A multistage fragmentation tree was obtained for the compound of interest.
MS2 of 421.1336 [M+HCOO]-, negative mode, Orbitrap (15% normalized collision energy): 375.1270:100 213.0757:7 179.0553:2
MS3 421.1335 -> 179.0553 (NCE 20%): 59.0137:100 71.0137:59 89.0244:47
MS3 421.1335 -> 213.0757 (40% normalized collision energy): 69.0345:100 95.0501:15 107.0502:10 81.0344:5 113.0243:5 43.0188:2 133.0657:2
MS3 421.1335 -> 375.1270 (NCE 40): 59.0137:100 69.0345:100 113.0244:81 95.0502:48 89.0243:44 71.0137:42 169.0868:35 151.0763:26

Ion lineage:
C17H25O12- -(C11H14O6)-> C6H11O6-
C17H25O12- -(C7H12O7)-> C10H13O5-
C17H25O12- -(CH2O2)-> C16H23O10-
Q: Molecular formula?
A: C16H24O10
Q: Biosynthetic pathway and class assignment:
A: Terpenoids / Monoterpenoids / Iridoids monoterpenoids
Q: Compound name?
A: Loganic acid
Q: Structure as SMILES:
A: CC1C(O)CC2C(C(=O)O)=COC(OC3OC(CO)C(O)C(O)C3O)C21
